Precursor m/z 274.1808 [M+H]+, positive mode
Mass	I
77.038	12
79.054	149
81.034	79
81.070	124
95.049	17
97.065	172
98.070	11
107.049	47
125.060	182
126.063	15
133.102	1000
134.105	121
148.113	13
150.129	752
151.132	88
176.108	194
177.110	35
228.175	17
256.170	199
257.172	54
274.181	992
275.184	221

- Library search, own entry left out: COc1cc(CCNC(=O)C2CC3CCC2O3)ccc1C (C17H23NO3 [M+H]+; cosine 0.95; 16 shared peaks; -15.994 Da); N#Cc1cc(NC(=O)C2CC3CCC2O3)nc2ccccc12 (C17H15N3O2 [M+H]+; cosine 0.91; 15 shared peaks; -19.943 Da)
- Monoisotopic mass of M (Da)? 273.1729
- Candidate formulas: C10H23N7S (-0.2 ppm), C17H23NO2 (+2.4 ppm), C12H24ClN5 (+5.5 ppm), C10H20FN7O (+8.0 ppm), C14H27NO2S (-10.0 ppm); 8 CHNOPSFCl formulas within 10 ppm
- Which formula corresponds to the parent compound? C17H23NO2
- Loss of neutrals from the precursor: H2O (water) to 256.170
- Substructure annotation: amide; benzene ring
- Elucidated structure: Cc1cc(C)cc(CCNC(=O)C2CC3CCC2O3)c1
- Instrument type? Bruker timsTOF Pro 2
- CE: 20 eV
- CCS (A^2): 166.6
